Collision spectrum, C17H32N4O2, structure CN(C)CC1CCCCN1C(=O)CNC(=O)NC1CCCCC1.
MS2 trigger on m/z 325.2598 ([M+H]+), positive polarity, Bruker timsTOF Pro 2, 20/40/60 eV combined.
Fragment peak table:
HIGH (above 30% of base peak): 181.098 [C9H13N2O2+], 325.260 [C17H33N4O2+], 155.119 [C8H15N2O+], 126.092 [C7H12NO+], 280.202 [C15H26N3O2+], 98.097 [C6H12N+], 226.156 [C11H20N3O2+], 200.177 [C10H22N3O+]
MID (5-30%): 143.155 [C8H19N2+]
LOW (below 5%): 153.103 [C8H13N2O+], 81.070 [C6H9+], 70.065 [C4H8N+], 110.097 [C7H12N+], 183.150 [C10H19N2O+]
